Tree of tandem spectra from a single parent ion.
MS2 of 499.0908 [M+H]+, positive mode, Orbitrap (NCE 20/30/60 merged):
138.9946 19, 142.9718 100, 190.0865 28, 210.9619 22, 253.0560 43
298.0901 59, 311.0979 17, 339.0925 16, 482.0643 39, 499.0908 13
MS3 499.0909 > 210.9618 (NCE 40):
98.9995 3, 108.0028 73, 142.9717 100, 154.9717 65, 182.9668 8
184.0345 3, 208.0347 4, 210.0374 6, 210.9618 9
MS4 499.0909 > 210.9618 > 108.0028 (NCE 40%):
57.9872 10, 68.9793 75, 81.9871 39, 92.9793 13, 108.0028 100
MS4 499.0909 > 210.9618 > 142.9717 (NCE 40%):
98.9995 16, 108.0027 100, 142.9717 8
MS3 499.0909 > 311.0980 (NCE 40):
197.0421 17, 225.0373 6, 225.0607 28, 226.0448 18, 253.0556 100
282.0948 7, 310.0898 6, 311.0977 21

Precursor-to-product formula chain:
C25H24ClN2O3S2+ -(C16H20N2OS)-> C9H4ClO2S+ -(C3ClO2)-> C6H4S+
C25H24ClN2O3S2+ -(C16H20N2OS)-> C9H4ClO2S+ -(C3O2)-> C6H4ClS+
Q: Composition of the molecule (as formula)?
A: C25H23ClN2O3S2
Q: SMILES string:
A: O=C1CC(c2ccc(N3CCOCC3)cc2)(c2ccsc2)NC(=O)C1Sc1ccccc1Cl
